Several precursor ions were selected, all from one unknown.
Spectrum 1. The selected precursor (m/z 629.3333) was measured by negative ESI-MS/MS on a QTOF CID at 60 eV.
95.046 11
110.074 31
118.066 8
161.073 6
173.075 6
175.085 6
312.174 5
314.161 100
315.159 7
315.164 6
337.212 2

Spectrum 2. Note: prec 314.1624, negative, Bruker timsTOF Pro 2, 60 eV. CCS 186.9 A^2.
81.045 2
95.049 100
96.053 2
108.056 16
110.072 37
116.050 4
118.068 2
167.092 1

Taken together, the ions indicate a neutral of 315.1703 from 629.3333 as [2M-H]-; 315.1697 from 314.1624 as [M-H]-.
FORMULA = C16H21N5O2
FRAGMENTS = from the [2M-H]- precursor, 314.161 C16H20N5O2-; 161.073 C9H9N2O-; 118.066 C8H8N-; 110.074 C5H8N3-
SMILES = CNC(=O)c1cccc(NCC(=O)Nc2cc(C)nn2C)c1C
